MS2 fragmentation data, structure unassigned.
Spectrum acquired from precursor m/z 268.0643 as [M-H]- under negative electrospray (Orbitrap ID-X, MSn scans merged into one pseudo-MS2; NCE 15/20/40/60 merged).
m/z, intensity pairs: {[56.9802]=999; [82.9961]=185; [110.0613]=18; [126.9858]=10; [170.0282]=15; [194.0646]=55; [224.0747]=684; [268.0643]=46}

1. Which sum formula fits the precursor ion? C12H14NO4S-
2. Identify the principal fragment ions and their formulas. 224.0747 C11H14NO2S-, 194.0646 C10H12NOS-, 82.9961 C4H3S-
3. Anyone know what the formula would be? C12H15NO4S
4. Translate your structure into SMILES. CCC1COCCN1C(=O)c1ccc(C(=O)O)s1
